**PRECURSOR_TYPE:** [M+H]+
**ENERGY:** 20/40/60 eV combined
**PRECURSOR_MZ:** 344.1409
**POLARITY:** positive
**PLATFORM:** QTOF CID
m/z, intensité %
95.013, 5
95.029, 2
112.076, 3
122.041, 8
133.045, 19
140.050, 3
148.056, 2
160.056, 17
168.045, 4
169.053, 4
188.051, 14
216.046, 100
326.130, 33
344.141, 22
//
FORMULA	C18H18FN3O3
SMILES	O=C1CCCC(CNC(=O)c2ccc(Oc3ccccc3F)nc2)N1
NAME	6-(2-fluorophenoxy)-N-{[(2R)-6-oxopiperidin-2-yl]methyl}pyridine-3-carboxamide
